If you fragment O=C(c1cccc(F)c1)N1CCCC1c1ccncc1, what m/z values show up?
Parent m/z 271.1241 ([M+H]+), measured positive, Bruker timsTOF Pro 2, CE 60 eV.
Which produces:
mz,intensity,formula
74.015,78,C6H2+
75.023,170,C6H3+
79.042,62,C5H5N+
80.050,406,C5H6N+
93.058,97,C6H7N+
94.065,78,C6H8N+
95.030,999,C6H4F+
105.045,25,C6H5N2+
106.065,27,C7H8N+
119.061,34,C7H7N2+
123.025,229,C7H4FO+
147.092,25,C9H11N2+
CCS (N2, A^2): 167.0
